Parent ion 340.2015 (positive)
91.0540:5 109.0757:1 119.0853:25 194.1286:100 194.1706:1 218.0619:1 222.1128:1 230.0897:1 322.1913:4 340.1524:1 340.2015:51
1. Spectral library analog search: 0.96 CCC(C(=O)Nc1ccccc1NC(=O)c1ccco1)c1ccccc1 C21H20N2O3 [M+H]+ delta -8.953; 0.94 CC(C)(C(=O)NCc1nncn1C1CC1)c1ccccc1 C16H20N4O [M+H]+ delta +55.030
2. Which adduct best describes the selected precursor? [M+H]+
3. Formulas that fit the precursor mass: C10H23F2N9O2 (-0.2 ppm), C12H29N5O4S (+0.6 ppm), C20H25N3O2 (-1.3 ppm); 14 CHNOPSFCl formulas within 5 ppm
4. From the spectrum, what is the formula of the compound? C20H25N3O2
5. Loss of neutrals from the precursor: H2O (water) to 322.1913
6. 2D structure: C(C)C(C(=O)N1CCC(c2nnc(C3CC3)o2)CC1)c1ccccc1
7. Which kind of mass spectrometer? Orbitrap ID-X
8. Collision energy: 20% (normalized)
